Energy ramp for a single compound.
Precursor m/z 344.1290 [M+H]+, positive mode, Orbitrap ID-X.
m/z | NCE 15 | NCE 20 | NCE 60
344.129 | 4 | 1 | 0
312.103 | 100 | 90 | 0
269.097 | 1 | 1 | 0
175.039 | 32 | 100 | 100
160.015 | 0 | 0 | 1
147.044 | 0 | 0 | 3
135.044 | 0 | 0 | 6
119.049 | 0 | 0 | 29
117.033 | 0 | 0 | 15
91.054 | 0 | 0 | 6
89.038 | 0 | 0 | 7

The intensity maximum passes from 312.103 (C18H15FNO3+) at low energy to 175.039 (C10H7O3+) at high energy.
1. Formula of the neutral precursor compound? C19H18FNO4
2. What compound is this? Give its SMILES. COc1cccc2cc(C(=O)NCC(OC)c3cccc(F)c3)oc12
